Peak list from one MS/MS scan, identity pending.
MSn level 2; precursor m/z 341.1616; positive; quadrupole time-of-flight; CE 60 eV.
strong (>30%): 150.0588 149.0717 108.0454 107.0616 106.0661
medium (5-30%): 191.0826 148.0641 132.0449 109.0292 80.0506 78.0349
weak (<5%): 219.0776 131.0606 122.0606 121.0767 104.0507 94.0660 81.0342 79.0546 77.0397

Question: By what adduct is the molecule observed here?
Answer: [M+H]+
Question: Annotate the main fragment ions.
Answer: 191.0826 C10H11N2O2+, 149.0717 C8H9N2O+, 148.0641 C8H8N2O+, 132.0449 C8H6NO+, 121.0767 C7H9N2+, 106.0661 C7H8N+, 80.0506 C5H6N+, 78.0349 C5H4N+
Question: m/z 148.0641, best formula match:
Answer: C8H8N2O+
Question: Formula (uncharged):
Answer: C18H20N4O3
Question: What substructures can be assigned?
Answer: amide, benzene ring, pyridine
Question: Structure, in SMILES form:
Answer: CC(=O)Nc1cc(NC(C)=O)cc(C(=O)NCCc2ccccn2)c1
